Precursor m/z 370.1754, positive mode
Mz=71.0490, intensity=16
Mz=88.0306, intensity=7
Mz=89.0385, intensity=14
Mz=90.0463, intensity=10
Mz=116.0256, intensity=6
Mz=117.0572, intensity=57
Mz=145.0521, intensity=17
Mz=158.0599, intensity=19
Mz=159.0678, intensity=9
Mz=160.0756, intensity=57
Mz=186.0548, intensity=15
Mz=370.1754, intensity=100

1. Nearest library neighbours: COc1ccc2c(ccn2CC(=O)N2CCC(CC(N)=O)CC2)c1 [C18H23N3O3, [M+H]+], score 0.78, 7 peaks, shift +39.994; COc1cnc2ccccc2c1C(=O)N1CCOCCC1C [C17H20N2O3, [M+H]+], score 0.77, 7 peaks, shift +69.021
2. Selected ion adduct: [M+H]+
3. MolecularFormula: C20H23N3O4
4. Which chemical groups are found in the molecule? amide, methoxy, benzene ring, pyridine, piperazine
5. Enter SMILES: COc1ccc2nccc(C(=O)N3CCN(C(=O)C4CCCO4)CC3)c2c1
6. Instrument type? Orbitrap ID-X, MSn scans merged into one pseudo-MS2
7. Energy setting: NCE 20/40/60 merged
